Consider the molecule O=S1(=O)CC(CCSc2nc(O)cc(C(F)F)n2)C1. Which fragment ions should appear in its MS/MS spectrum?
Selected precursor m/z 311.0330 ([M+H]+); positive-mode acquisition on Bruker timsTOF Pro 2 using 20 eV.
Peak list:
69.071 4,
115.022 3,
133.032 100,
160.045 8,
179.010 12,
199.069 3,
245.056 4,
311.034 69
Ion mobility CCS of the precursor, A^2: 161.9
